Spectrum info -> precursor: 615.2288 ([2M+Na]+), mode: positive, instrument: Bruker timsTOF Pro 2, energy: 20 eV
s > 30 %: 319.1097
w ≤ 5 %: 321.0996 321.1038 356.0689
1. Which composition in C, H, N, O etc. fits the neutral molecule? C14H20N2O3S
2. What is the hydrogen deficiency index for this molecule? 6
